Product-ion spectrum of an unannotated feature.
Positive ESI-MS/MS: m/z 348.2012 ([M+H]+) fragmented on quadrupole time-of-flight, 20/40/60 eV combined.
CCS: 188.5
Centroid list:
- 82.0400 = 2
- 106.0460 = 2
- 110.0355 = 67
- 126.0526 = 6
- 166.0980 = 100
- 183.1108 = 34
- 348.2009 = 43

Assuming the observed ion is [M+H]+, M is 348.2012 - 1.0073 = 347.1939 Da.
Accurate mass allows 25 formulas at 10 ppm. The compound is C15H24F3N5O (+1.8 ppm, 5 rings plus double bonds).
Interpreting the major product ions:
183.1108 C7H14F3N2+, loss of C8H11N3O
166.0980 C8H12N3O+, loss of C7H13F3N2
126.0526 C4H7F3N+, loss of C11H18N4O
110.0355 C4H4N3O+, loss of C11H21F3N2
Assigned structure CC(C)Cn1cc(NC(=O)N2CCN(CC(F)(F)F)C(C)C2)cn1; molecular formula C15H24F3N5O.
